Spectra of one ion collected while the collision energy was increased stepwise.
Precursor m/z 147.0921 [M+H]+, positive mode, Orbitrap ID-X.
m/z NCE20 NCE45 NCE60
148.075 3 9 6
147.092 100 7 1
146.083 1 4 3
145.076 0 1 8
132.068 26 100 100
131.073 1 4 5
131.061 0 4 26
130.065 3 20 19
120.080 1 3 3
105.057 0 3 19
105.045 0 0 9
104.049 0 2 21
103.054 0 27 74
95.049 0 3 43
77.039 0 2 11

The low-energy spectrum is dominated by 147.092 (C9H11N2+), the high-energy spectrum by 132.068 (C8H8N2+).
Formula	C9H10N2
Name	5-Amino-2-methylindole
Smiles	Cc1cc2cc(N)ccc2[nH]1
